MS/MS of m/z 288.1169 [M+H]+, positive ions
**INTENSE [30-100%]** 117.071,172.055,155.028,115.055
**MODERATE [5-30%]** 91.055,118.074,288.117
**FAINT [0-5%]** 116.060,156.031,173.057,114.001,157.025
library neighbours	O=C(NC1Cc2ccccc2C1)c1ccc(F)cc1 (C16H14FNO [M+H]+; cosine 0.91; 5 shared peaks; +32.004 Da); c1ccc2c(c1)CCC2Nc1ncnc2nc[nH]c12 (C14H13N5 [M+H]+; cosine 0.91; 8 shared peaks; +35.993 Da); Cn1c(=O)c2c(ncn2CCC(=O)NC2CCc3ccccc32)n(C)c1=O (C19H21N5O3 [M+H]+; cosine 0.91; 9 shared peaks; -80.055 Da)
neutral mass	287.1092
formula	C15H17N3OS
precursor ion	C15H18N3OS+
diagnostic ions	91.055 = benzyl/tropylium
rdbe	9
smiles	CNc1snc(C)c1C(=O)NC1CCc2ccccc21
name	N-(2,3-dihydro-1H-inden-1-yl)-3-methyl-5-(methylamino)-1,2-thiazole-4-carboxamide
instrument	Bruker timsTOF Pro 2
collision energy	20/40/60 eV combined
ccs	170.6
